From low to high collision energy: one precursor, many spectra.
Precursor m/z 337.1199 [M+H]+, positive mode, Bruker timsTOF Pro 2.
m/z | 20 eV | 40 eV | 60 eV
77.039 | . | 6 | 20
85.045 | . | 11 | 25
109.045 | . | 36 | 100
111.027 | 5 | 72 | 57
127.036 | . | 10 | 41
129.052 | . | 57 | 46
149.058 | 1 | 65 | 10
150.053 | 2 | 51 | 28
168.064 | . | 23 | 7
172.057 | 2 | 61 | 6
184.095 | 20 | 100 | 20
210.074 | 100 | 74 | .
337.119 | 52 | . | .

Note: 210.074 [C8H11F3NO2+] is the top peak at low CE, replaced by 109.045 [C4H7F2O+] once the energy is high.
1. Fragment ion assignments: 210.074 C8H11F3NO2+, 184.095 C7H13F3NO+, 172.057 C8H8F2NO+, 168.064 C6H9F3NO+, 150.053 C6H7F3N+, 149.058 C7H8F3+, 129.052 C4H8F3O+, 127.036 C4H6F3O+
2. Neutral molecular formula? C14H19F3N2O2S
3. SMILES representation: O=C(NCCc1cccs1)N1CCC(C(O)C(F)(F)F)CC1
